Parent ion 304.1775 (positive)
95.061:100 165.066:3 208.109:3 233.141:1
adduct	[M+H]+
formula	C15H21N5O2
precursor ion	C15H22N5O2+
name	N-ethyl-3-methyl-N-[(1-methyl-1H-pyrazol-4-yl)methyl]-5H,6H,7H-pyrazolo[3,2-b][1,3]oxazine-2-carboxamide
smiles	CCN(Cc1cnn(C)c1)C(=O)c1nn2c(c1C)OCCC2
instrument	Bruker timsTOF Pro 2
collision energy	stepped 20/40/60 eV
ccs	246.2
